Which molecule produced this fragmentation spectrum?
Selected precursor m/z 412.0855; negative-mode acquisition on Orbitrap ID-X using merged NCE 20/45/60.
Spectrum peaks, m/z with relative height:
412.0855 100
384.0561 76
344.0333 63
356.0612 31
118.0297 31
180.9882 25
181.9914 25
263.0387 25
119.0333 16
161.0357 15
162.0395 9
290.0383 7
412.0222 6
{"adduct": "[M-H]-", "formula": "C21H19NO6S", "smiles": "COc1ccccc1Oc1ccc(S(=O)(=O)Nc2ccc3c(c2)OCCO3)cc1"}
